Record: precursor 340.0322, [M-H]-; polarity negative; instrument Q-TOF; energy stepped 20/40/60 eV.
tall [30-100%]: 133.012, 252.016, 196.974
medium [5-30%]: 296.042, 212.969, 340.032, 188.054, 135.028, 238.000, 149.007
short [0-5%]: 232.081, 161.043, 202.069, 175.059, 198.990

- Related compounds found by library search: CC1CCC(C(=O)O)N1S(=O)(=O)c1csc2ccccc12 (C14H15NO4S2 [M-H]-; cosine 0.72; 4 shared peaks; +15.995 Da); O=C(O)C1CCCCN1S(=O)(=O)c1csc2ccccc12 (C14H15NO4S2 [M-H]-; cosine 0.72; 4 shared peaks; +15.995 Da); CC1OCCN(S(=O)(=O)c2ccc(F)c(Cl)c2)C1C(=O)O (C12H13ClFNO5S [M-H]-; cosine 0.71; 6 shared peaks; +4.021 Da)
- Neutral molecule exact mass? 341.0392
- Candidate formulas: C14H15NO5S2 (+0.9 ppm), C7H12F5N5OS2 (-2.5 ppm), C9H16ClF4N3S2 (-4.6 ppm), C10H6F3N9S (-7.1 ppm), C13H18Cl2FNO2S (-7.2 ppm); 106 CHNOPSFCl formulas within 10 ppm
- Candidate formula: C14H15NO5S2
- Give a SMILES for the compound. CC1OCCN(S(=O)(=O)c2csc3ccccc23)C1C(=O)O
